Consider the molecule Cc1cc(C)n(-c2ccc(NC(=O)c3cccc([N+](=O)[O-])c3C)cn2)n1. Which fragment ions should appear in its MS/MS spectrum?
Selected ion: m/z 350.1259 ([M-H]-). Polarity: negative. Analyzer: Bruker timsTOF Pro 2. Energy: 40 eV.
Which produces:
S (30-100%) at m/z 106.043 213.079.
M (5-30%) at m/z 136.041 187.099 350.126.
W (0-5%) at m/z 90.036 91.043 172.052 332.112.
CCS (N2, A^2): 191.9
